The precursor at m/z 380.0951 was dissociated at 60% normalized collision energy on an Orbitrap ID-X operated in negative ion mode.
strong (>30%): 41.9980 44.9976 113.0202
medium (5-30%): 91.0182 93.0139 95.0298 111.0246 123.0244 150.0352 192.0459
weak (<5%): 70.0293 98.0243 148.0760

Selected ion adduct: [M+HCOO]-. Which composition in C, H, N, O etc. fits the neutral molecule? C17H15F2NO4. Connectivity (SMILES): CC(O)(CNC(=O)c1ccc(F)cc1F)c1ccc2c(c1)OCO2.
